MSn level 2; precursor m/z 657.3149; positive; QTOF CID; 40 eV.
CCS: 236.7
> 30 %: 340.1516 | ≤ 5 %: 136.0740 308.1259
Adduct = [2M+Na]+
Formula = C18H23NO4
Groups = carboxylic acid, amide, methoxy, benzene ring, pyrrolidine
Smiles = COCC1(C(=O)O)CCCN1C(=O)Cc1ccc2c(c1)CCC2
